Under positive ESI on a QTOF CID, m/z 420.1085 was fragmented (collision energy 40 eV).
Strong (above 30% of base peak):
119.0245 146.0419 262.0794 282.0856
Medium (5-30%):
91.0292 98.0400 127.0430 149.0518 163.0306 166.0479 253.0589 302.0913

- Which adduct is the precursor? [M+H]+
- Candidate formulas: C14H19F2N7O2S2 (+0.6 ppm), C19H13F4N5O2 (+1.6 ppm), C11H24Cl2N7O4P (+1.9 ppm), C11H17F4N7O4S (+3.2 ppm); 205 CHNOPSFCl formulas within 10 ppm
- Proposed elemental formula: C19H13F4N5O2
- Write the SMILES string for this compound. N#Cc1ccc(C(=O)N2CCC(c3nc(-c4cccc(F)c4)no3)(C(F)(F)F)C2)[nH]1
